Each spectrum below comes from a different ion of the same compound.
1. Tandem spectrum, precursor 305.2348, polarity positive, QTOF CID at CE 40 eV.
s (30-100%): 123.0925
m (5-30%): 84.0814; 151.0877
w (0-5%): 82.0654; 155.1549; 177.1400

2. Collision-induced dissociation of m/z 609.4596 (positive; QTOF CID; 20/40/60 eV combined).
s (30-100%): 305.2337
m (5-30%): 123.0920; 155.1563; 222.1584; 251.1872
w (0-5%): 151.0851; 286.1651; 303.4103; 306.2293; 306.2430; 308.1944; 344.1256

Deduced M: 304.2275 from 305.2348 as [M+H]+; 304.2262 from 609.4596 as [2M+H]+.
What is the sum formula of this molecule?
C17H28N4O
Determine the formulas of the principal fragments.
from the [M+H]+ precursor, 151.0877 C8H11N2O+, 123.0925 C7H11N2+, 84.0814 C5H10N+
Give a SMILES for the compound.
C1CC(NC2CCC2)CCN1C(=O)C(C)c1c(C)n[nH]c1C
